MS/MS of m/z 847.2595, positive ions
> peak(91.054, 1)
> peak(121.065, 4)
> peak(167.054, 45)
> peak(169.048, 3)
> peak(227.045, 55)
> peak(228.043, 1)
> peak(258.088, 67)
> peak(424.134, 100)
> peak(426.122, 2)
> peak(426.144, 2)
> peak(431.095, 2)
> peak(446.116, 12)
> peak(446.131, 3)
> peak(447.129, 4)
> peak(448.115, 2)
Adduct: [2M+H]+
Formula: C22H21N3O4S
Fragments: 258.088 C13H12N3O3+; 227.045 C12H7N2O3+
Groups: amide, benzene ring, furan, pyrimidine
Smiles: CC(c1ccc(S(C)=O)cc1)N(C)C(=O)Cn1cnc2c(oc3ccccc32)c1=O
Instrument: Bruker timsTOF Pro 2
Collision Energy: 20/40/60 eV combined
Ccs: 267.2
